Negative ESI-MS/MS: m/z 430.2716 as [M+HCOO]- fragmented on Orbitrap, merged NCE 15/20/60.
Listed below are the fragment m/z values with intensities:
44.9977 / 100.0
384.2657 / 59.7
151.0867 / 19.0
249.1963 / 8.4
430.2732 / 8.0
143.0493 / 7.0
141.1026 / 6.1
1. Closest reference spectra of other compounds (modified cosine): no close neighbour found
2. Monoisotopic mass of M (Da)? 385.2729
3. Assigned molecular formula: C23H35N3O2
4. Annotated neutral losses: CH2O2 (formic acid from the adduct) to 384.2657
5. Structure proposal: Cc1[nH]c(C(=O)N2CCC(CC(=O)NCCC3=CCCCC3)CC2)c(C)c1C
6. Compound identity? N-[2-(CYCLOHEX-1-EN-1-YL)ETHYL]-2-[1-(3,4,5-TRIMETHYL-1H-PYRROLE-2-CARBONYL)PIPERIDIN-4-YL]ACETAMIDE
